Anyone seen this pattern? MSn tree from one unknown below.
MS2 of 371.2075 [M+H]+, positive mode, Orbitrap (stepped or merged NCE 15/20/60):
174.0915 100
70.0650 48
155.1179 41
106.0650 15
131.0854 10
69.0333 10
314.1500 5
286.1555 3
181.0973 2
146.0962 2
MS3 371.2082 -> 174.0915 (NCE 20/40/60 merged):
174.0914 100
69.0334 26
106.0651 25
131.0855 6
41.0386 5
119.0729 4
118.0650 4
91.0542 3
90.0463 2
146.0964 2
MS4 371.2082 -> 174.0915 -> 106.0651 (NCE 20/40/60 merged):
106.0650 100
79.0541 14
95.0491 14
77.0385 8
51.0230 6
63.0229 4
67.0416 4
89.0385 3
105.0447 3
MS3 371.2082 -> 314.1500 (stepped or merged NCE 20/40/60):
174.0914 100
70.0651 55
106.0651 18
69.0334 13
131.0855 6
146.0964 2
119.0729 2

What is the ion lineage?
C20H27N4O3+ -(C9H15N3O2)-> C11H12NO+ -(C4H4O)-> C7H8N+
C20H27N4O3+ -(C3H7N)-> C17H20N3O3+
FORMULA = C20H26N4O3
SMILES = O=C(NC1CC1)C1CCCN1C(=O)NCc1ccc(N2CCCC2=O)cc1
